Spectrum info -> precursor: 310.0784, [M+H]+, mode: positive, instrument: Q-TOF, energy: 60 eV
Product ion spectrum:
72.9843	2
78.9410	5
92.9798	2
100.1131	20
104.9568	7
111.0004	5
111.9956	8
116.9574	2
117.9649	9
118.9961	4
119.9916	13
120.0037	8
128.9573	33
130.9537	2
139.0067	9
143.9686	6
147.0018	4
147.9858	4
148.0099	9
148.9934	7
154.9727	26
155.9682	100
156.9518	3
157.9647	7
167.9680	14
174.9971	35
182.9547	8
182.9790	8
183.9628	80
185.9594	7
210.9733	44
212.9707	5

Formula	C14H16ClN3OS
Smiles	Clc1ccc(-c2n[nH]cc2C(=O)N2CCC(C)CC2)s1
